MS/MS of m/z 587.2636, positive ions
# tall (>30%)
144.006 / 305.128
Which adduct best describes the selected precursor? [2M+Na]+. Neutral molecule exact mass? 282.1368. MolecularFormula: C17H18N2O2. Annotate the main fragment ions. 144.006 C6H3NNaO2+. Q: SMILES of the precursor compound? O=C(c1cccnc1O)N1CCCC1Cc1ccccc1. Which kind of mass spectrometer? Bruker timsTOF Pro 2. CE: 60 eV. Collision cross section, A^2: 239.2.
